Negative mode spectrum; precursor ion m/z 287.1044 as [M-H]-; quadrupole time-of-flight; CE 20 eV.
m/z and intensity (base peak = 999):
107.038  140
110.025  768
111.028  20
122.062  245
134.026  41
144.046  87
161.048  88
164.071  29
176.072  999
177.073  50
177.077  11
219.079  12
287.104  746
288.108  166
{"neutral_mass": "288.1110", "precursor_ion": "C15H15N2O4-", "fragments": "176.072 C10H10NO2-; 161.048 C9H7NO2-; 122.062 C7H8NO-; 110.025 C5H4NO2-; 107.038 C6H5NO-", "formula": "C15H16N2O4", "rdbe": "9", "groups": "amide; methoxy; benzene ring; furan", "smiles": "COc1ccccc1NC(=O)CCNC(=O)c1ccoc1", "name": "3-[(furan-3-yl)formamido]-N-(2-methoxyphenyl)propanamide"}
